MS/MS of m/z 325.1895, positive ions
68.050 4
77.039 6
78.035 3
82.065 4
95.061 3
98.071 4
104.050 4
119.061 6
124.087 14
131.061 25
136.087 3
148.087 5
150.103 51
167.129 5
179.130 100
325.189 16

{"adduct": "[M+H]+", "formula": "C16H20N8", "fragments": "179.130 C9H15N4+, 150.103 C8H12N3+, 131.061 C8H7N2+, 124.087 C6H10N3+, 77.039 C6H5+", "groups": "secondary amine; benzene ring", "smiles": "CCc1nc2n(n1)CC(NCc1nnnn1-c1ccccc1)CC2", "instrument": "Bruker timsTOF Pro 2", "collision_energy": "stepped 20/40/60 eV", "ccs": "175.3"}
